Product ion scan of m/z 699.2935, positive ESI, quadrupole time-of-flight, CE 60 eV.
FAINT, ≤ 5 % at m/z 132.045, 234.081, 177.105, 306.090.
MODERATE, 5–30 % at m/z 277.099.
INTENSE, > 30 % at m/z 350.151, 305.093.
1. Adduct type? [2M+H]+
2. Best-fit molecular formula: C20H19N3O3
3. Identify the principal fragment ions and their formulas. 350.151 C20H20N3O3+, 305.093 C18H13N2O3+, 277.099 C17H13N2O2+, 132.045 C8H6NO+
4. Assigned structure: CCNC(=O)c1cccc(NC(=O)Cn2ccc(=O)c3ccccc32)c1
